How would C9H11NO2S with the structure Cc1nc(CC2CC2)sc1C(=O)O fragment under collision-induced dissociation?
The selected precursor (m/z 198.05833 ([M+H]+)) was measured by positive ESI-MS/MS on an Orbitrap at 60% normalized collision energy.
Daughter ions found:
**LARGE** 44.97915,55.05400 [C4H7+],68.04916,69.98684,70.99468,72.00249,73.01032,85.01033,87.99741,100.02129 [C4H6NS+],113.02919 [C5H7NS+],157.01914 [C6H7NO2S+]
**MEDIUM** 42.03366,58.99472,83.01244,156.01126 [C6H6NO2S+]
